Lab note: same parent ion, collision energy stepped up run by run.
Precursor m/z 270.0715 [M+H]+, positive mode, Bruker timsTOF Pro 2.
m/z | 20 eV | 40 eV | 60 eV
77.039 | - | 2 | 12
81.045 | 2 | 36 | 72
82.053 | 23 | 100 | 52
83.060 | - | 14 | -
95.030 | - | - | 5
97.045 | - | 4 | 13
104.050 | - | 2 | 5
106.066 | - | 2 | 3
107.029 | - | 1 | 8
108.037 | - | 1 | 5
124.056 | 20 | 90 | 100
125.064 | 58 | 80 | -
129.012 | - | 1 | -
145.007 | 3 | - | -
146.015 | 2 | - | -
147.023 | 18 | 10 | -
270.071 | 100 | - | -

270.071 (C11H13FN3O2S+) dominates at low energy and 124.056 (C7H7FN+) at high energy.
Formula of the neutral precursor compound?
C11H12FN3O2S
So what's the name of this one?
N-(4-fluoro-2-methylphenyl)-1-methyl-1H-pyrazole-4-sulfonamide
Please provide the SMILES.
Cc1cc(F)ccc1NS(=O)(=O)c1cnn(C)c1
